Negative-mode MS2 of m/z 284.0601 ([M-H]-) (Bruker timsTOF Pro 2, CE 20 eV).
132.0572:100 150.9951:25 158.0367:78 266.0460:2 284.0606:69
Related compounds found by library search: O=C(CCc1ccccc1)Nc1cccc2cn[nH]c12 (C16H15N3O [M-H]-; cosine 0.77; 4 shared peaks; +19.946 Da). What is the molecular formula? C15H12ClN3O. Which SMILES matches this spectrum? O=C(Cc1ccc(Cl)cc1)Nc1nc2ccccc2[nH]1. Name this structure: N-(1H-1,3-benzodiazol-2-yl)-2-(4-chlorophenyl)acetamide.
